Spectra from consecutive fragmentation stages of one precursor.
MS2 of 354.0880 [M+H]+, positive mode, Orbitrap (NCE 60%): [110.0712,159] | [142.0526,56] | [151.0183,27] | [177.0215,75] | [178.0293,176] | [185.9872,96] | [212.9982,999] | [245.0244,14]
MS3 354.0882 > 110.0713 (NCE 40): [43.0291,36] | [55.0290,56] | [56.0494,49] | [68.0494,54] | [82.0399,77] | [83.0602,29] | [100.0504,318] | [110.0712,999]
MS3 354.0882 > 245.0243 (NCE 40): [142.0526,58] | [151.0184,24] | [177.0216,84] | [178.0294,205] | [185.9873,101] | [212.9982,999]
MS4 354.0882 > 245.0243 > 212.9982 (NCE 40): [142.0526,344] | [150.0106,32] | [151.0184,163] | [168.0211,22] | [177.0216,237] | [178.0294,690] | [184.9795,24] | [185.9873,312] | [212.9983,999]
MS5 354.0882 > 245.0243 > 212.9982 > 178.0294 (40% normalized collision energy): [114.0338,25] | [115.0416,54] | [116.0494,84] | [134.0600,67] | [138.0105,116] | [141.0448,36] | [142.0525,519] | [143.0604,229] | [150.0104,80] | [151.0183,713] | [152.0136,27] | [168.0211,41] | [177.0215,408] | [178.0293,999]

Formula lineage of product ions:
C15H18Cl2N5O+ -(C10H10Cl2N2O)-> C5H8N3+
C15H18Cl2N5O+ -(C5H7N3)-> C10H11Cl2N2O+ -(CH4O)-> C9H7Cl2N2+ -(Cl)-> C9H7ClN2+
{"formula": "C15H17Cl2N5O", "smiles": "COC1CC(c2nnc3n2CCC3)N(c2ncc(Cl)cc2Cl)C1", "name": "3,5-dichloro-2-[(2S,4R)-4-methoxy-2-{5H,6H,7H-pyrrolo[2,1-c][1,2,4]triazol-3-yl}pyrrolidin-1-yl]pyridine"}
